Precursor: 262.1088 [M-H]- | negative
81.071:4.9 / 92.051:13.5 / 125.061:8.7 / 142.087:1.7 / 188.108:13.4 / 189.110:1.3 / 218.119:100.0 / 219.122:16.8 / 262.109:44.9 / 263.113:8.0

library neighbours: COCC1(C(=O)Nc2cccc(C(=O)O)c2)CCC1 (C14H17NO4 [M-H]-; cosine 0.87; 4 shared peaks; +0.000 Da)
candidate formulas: C14H17NO4 (+1.2 ppm), C9H17F4NO3 (+6.2 ppm), C12H22FNS2 (-6.4 ppm); 14 CHNOPSFCl formulas within 10 ppm
formula: C14H17NO4
precursor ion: C14H16NO4-
rdbe: 7
groups: carboxylic acid; amide; benzene ring
smiles: O=C(CCC1CCOC1)Nc1cccc(C(=O)O)c1
name: 3-[3-(oxolan-3-yl)propanamido]benzoic acid
instrument: Bruker timsTOF Pro 2
collision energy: 20 eV
ccs: 166.7
